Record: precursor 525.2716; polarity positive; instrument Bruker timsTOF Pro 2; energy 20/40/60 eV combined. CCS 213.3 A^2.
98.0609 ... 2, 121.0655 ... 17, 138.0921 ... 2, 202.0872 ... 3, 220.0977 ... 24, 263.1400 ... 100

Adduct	[2M+H]+
Formula	C14H18N2O3
Rdbe	7
Smiles	CN1CC(C(=O)NCCc2ccccc2O)CC1=O
